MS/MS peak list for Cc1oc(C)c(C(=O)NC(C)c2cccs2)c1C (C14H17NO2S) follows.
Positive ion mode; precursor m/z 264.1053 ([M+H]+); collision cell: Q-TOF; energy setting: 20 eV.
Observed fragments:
{"moz": [77.0381, 111.0269, 111.0806, 137.0605, 154.0871],
 "int": [2.3, 100.0, 13.4, 29.0, 33.1]}
Ion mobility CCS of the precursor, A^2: 157.9
